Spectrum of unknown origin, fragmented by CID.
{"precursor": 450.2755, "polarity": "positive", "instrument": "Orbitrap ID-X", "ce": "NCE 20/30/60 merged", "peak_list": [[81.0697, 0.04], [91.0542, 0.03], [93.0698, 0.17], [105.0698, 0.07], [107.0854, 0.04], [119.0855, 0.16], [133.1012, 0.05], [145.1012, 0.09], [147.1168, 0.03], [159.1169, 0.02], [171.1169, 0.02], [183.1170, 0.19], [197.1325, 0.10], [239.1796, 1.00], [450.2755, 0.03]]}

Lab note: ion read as [M+H]+, so M = 450.2755 - 1.0073 = 449.2682 Da.
Formula: C27H35N3O3, +0.8 ppm, RDBE 12 (one of 37 candidates at 5 ppm).
Identify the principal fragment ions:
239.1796 C18H23+, loss of C9H13N3O3
197.1325 C15H17+, loss of C12H19N3O3
183.1170 C14H15+, loss of C13H21N3O3
119.0855 C9H11+, loss of C18H25N3O3
93.0698 C7H9+, loss of C20H27N3O3
Hence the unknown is Cc1ccc(C23CC4CC(CC(C(=O)N5CCC6(CC5)NC(=O)N(C)C6=O)(C4)C2)C3)cc1C, corresponding to C27H35N3O3.
